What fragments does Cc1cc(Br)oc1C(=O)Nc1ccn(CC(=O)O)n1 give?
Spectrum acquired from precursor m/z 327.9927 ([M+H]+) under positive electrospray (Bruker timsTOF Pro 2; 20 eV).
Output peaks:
- TALL, 30-100%: 122.0355 160.9598 168.0417 327.9941
- MEDIUM, 5-30%: 132.9663 309.9857
- SHORT, 0-5%: 202.9914 203.0603
Ion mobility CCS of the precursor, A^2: 166.3
